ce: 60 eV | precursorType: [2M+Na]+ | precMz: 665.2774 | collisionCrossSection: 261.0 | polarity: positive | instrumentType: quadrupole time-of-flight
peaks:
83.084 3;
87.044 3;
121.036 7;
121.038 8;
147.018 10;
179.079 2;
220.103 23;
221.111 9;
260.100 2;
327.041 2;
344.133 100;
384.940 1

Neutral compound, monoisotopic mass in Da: 321.1437. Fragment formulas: 344.133 C14H19N5NaO4+; 147.018 C5H4N2NaO2+; 121.038 C6H5N2O+. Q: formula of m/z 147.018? C5H4N2NaO2+. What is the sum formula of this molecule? C14H19N5O4. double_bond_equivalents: 8. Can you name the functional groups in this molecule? urea. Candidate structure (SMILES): Cc1noc(C(NC(=O)Nc2cc(C)on2)C2CCOCC2)n1. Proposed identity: 1-[(3-methyl-1,2,4-oxadiazol-5-yl)(oxan-4-yl)methyl]-3-(5-methyl-1,2-oxazol-3-yl)urea.
